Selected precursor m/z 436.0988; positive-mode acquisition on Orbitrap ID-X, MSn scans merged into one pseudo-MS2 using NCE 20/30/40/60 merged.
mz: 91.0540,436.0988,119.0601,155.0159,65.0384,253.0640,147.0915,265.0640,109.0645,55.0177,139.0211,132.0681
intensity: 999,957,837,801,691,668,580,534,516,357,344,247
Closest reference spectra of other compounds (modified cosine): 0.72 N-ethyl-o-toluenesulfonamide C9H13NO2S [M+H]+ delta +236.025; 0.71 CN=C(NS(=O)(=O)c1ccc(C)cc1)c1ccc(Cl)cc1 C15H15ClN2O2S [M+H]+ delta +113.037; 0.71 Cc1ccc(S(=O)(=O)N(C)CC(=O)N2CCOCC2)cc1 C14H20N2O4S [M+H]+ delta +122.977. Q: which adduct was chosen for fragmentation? [M+H]+. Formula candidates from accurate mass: C19H21N3O5S2 (-1.7 ppm), C18H20ClF2NO7 (+4.3 ppm), C11H21Cl2F2N9OS (-4.5 ppm), C13H16F6N5O3P (+4.7 ppm); 132 CHNOPSFCl formulas within 5 ppm. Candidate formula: C19H21N3O5S2. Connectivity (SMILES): Cc1ccc(S(=O)(=O)Cc2noc(CCNS(=O)(=O)c3ccc(C)cc3)n2)cc1. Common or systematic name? 4-METHYL-N-(2-{3-[(4-METHYLBENZENESULFONYL)METHYL]-1,2,4-OXADIAZOL-5-YL}ETHYL)BENZENE-1-SULFONAMIDE.
